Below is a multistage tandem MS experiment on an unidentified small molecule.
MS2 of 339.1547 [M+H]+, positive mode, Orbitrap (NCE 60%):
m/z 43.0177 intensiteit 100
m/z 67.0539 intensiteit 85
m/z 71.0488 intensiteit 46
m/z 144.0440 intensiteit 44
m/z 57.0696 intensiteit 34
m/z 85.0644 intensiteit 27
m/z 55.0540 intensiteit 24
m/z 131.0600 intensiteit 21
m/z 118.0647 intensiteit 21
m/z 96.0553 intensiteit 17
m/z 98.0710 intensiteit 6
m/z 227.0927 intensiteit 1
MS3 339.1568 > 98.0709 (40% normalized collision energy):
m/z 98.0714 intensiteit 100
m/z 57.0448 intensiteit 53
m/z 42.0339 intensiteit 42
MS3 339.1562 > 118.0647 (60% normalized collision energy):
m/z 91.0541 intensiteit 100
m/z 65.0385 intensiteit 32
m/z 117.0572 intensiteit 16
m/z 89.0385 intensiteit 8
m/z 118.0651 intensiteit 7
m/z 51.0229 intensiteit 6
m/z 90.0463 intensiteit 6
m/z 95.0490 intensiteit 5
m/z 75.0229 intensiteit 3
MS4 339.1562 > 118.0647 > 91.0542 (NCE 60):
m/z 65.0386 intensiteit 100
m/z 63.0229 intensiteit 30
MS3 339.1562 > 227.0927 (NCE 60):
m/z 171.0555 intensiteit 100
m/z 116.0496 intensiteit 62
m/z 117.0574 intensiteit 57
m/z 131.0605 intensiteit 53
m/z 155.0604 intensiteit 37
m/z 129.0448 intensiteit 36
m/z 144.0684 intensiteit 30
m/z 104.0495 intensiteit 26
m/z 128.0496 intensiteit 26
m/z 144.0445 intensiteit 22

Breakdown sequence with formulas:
C17H19N6O2+ -(C13H11N3O2)-> C4H8N3+
C17H19N6O2+ -(C9H11N5O2)-> C8H8N+ -(CHN)-> C7H7+
Formula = C17H18N6O2
Smiles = O=C(Nc1cnn(CC2CCCO2)c1)c1cn(-c2ccccc2)nn1
